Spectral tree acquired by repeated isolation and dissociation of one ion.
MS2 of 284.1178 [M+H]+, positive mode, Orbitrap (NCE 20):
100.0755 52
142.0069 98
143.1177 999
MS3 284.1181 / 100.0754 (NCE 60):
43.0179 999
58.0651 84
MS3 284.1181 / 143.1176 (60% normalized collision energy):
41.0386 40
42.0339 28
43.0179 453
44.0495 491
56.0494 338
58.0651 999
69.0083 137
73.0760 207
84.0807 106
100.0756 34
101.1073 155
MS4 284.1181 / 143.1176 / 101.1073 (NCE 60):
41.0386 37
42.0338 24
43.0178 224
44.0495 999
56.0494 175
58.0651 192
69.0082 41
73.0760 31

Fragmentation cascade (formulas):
C11H18N5O2S+, minus C6H8N4OS gives C5H10NO+
C11H18N5O2S+, minus C4H3N3OS gives C7H15N2O+, minus C2H2O gives C5H13N2+
1. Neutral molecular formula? C11H17N5O2S
2. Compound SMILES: CC(=O)N1CCCN(C(=O)Nc2nnc(C)s2)CC1
